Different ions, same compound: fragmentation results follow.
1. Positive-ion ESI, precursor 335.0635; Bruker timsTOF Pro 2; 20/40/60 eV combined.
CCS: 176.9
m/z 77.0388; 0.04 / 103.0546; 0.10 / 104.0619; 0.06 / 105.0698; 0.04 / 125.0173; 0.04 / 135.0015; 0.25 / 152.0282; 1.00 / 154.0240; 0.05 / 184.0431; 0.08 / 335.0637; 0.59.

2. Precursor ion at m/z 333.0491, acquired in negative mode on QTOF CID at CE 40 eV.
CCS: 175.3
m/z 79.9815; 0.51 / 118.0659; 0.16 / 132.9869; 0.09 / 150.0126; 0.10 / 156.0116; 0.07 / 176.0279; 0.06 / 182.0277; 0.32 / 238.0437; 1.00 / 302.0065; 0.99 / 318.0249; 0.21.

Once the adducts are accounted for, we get 334.0562 from 335.0635 as [M+H]+; 334.0564 from 333.0491 as [M-H]-.
Formula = C14H14N4O2S2
Fragments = from the [M-H]- precursor, 318.0249 C13H10N4O2S2-, 302.0065 C13H8N3O2S2-, 238.0437 C13H8N3S-, 182.0277 C8H8NO2S-, 79.9815 H2NO2S-
Smiles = CC(Nc1ncnc2ccsc12)c1cccc(S(N)(=O)=O)c1
